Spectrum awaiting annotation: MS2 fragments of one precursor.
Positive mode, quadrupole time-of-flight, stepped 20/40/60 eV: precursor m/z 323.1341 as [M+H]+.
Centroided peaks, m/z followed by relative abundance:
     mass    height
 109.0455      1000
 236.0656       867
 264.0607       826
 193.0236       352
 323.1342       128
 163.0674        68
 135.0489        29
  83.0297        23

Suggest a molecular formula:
C15H19FN4OS
Write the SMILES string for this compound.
CC(C)NC(=O)CN(C)c1nnc(Cc2ccc(F)cc2)s1
